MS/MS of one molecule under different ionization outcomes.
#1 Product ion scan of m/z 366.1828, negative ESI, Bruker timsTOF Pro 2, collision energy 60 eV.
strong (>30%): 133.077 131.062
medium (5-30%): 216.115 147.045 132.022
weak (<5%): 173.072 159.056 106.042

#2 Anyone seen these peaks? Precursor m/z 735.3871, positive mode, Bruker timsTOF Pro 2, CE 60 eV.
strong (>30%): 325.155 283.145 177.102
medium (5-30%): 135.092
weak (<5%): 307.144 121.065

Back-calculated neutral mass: 367.1901 from 366.1828 as [M-H]-; 367.1899 from 735.3871 as [2M+H]+.
formula	C21H25N3O3
fragments	from the [2M+H]+ precursor, 325.155 C19H21N2O3+, 283.145 C17H19N2O2+, 177.102 C10H13N2O+, 135.092 C8H11N2+, 121.065 C8H9O+
smiles	COc1cccc(CC(=O)N2CCc3ccc(NC(=O)CC(C)N)cc32)c1
